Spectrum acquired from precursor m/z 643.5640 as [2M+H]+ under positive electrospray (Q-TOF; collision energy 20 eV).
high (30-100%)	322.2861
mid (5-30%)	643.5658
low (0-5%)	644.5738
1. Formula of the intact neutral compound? C19H35N3O
2. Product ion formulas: 322.2861 C19H36N3O+
